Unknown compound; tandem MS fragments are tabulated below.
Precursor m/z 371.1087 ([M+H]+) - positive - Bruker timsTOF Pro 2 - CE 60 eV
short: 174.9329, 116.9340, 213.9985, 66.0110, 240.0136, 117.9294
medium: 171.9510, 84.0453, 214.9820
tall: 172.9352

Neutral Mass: 370.1004
Precursor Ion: C15H24BrN4O2+
Fragments: 172.9352 C4H2BrN2O+; 171.9510 C4H3BrN3+; 84.0453 C4H6NO+
Formula: C15H23BrN4O2
Rdbe: 6
Groups: amide, lactam, pyrazole, aryl bromide
Smiles: CC(C)n1cc(Br)c(C(=O)NC2CCN(C(C)(C)C)C2=O)n1
